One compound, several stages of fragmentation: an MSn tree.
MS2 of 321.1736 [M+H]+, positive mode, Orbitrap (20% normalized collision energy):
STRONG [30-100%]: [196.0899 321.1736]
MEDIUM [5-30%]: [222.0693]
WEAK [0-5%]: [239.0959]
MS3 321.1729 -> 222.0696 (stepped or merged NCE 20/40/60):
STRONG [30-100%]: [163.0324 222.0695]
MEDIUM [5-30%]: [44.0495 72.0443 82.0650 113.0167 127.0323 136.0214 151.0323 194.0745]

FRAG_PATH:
C16H25N4OS+ -(C6H13N)-> C10H12N3OS+
- what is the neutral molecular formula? C16H24N4OS
- SMILES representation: O=C(NC1CCCCC1)N1CC2CN(c3nccs3)CC2C1
